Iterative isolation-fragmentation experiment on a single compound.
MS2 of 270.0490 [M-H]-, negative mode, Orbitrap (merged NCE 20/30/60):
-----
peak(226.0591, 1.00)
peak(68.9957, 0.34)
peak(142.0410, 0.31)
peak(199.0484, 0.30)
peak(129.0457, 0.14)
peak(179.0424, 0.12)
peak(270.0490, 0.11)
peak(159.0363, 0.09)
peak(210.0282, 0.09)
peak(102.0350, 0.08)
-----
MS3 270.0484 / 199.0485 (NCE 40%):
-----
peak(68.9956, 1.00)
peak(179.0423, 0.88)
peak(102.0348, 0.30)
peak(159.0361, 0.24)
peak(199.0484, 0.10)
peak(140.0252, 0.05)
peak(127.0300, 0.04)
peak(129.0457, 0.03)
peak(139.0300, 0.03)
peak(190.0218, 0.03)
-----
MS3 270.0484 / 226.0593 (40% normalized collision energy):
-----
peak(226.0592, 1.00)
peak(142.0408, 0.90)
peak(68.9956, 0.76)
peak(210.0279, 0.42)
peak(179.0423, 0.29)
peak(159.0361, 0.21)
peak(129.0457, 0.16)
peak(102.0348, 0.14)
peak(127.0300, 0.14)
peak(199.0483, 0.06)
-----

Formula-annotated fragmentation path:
C11H7F3N3O2-, minus C2HNO2 gives C9H6F3N2-
C11H7F3N3O2-, minus CO2 gives C10H7F3N3-
FORMULA: C11H8F3N3O2
NAME: 2-{[2-(trifluoromethyl)quinazolin-4-yl]amino}acetic acid
SMILES: O=C(O)CNc1nc(C(F)(F)F)nc2ccccc12
